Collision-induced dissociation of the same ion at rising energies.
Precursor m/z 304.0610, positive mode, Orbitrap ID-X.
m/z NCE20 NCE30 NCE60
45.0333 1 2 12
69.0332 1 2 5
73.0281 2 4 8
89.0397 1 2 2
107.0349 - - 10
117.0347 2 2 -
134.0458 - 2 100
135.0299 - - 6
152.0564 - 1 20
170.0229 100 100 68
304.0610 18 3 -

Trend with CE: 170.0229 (C5H5ClN5+) dominant early, 134.0458 (C5H4N5+) dominant late.
In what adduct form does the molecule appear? [M+H]+. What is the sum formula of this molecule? C10H11ClFN5O3. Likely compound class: Nucleosides, nucleotides, and analogues > Purine nucleosides > Purine 2-deoxyribonucleosides. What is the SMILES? Nc1nc(Cl)nc2c1ncn2C1OC(CO)C(O)C1F. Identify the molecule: Clofarabine.
